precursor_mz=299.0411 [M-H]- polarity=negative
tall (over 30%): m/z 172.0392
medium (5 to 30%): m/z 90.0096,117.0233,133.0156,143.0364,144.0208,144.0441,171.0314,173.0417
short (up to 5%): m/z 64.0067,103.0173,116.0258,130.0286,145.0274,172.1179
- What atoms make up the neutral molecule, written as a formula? C14H9FN4OS
- Key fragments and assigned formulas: 172.0392 C8H4N4O-; 171.0314 C8H3N4O-; 144.0208 C7H2N3O-; 143.0364 C7H3N4-; 116.0258 C6H2N3-
- How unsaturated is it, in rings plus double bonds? 12
- Structural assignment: N#Cc1cnn2c(O)cc(CSc3ccccc3F)nc12
- Common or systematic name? 5-{[(2-fluorophenyl)sulfanyl]methyl}-7-hydroxypyrazolo[1,5-a]pyrimidine-3-carbonitrile
- Instrument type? Bruker timsTOF Pro 2
- Collision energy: 40 eV
- CCS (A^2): 163.6
